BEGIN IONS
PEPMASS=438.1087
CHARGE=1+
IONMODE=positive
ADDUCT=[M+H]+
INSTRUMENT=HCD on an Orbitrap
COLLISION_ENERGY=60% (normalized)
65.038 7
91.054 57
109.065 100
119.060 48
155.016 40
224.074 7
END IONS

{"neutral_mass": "437.1021", "precursor_ion": "C20H19F3N3O3S+", "fragments": "224.074 C11H14NO2S+; 155.016 C7H7O2S+; 119.060 C7H7N2+; 91.054 C7H7+", "formula": "C20H18F3N3O3S", "rdbe": "12", "groups": "sulfonamide, benzene ring, pyrrolidine, trifluoromethyl", "smiles": "Cc1cccc(S(=O)(=O)N2CCCC2c2nc(-c3cccc(C(F)(F)F)c3)no2)c1", "name": "5-[1-(3-METHYLBENZENESULFONYL)PYRROLIDIN-2-YL]-3-[3-(TRIFLUOROMETHYL)PHENYL]-1,2,4-OXADIAZOLE"}
